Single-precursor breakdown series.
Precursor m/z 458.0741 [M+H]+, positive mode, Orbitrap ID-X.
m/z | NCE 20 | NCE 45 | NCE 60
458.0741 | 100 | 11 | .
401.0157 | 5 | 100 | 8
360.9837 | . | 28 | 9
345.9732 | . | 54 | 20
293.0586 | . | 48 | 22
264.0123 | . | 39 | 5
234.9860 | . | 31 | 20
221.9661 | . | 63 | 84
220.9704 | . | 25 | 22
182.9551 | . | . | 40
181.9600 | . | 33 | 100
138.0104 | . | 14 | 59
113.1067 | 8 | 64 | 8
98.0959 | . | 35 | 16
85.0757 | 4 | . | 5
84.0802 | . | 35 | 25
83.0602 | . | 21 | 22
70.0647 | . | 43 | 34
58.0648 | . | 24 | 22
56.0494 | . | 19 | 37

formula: C21H21BrClN5
smiles: c1cc(Cl)ccc1-c1nnc(-c2ccc(Br)cc2)c(N2CC(C)NC(C)C2)n1
